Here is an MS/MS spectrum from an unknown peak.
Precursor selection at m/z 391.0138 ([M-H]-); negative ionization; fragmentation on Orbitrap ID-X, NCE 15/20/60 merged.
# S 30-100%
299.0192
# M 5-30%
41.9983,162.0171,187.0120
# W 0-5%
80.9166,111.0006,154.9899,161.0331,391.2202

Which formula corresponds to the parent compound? C15H12ClF3N2O3S. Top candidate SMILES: O=C(NCCS(=O)(=O)c1ccc(C(F)(F)F)cn1)c1ccc(Cl)cc1.
